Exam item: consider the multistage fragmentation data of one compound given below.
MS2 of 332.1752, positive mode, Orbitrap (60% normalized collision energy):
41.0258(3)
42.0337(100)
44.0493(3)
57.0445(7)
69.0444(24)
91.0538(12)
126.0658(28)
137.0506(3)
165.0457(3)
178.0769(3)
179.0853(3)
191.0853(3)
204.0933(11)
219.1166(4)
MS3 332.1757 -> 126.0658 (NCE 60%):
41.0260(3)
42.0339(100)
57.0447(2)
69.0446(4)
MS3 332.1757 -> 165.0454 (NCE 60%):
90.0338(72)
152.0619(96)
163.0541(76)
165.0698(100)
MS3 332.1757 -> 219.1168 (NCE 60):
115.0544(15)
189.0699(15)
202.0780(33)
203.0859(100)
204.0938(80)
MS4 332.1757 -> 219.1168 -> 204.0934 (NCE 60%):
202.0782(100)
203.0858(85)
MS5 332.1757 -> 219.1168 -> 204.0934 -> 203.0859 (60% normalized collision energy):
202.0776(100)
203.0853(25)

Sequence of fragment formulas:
C21H22N3O+ -(C16H14)-> C5H8N3O+
C21H22N3O+ -(C4H7N3O)-> C17H15+ -(CH3)-> C16H12+ -(H)-> C16H11+
Question: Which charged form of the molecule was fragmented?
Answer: [M+H-H2O]+
Question: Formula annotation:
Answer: C21H23N3O2
Question: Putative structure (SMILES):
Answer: Cc1noc(CN2CCC(O)(c3ccc(-c4ccccc4)cc3)CC2)n1
